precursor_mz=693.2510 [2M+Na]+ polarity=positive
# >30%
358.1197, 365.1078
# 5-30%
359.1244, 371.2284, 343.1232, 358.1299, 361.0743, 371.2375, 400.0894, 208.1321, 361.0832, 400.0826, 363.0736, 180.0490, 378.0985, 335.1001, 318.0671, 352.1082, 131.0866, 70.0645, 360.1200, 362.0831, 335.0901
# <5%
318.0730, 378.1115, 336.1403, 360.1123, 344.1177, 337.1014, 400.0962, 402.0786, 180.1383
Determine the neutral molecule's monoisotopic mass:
335.1304
MolecularFormula:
C16H21N3O3S
Top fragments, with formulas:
358.1197 C16H21N3NaO3S+; 70.0645 C4H8N+
Please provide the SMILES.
CC(NS(=O)(=O)c1cccc(C#N)c1)C(=O)N1CCCCC1C
Instrument:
Bruker timsTOF Pro 2
CE:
40 eV
CCS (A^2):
260.8
